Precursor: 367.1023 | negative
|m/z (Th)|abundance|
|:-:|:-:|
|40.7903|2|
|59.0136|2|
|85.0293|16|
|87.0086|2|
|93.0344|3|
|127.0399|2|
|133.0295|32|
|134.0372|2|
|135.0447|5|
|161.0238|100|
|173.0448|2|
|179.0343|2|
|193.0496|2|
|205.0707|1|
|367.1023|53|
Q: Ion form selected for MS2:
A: [M-H]-
Q: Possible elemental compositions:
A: C12H21ClN4O7 (-0.8 ppm), C17H19F2N2O3P (-1.5 ppm), C11H13FN10O4 (-2.6 ppm), C17H20O9 (-3.1 ppm), C9H12F4N10O2 (+4.1 ppm); 66 CHNOPSFCl formulas within 5 ppm
Q: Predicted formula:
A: C17H20O9
Q: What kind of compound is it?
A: Alcohols and polyols
Q: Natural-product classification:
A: Shikimates and Phenylpropanoids; Phenylpropanoids (C6-C3)
Q: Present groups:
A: ester, phenol, alcohol, methoxy, benzene ring
Q: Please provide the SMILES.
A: COC(=O)C1(O)CC(O)C(O)C(OC(=O)C=Cc2ccc(O)c(O)c2)C1
Q: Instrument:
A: Orbitrap ID-X
Q: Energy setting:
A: NCE 20/30/60 merged
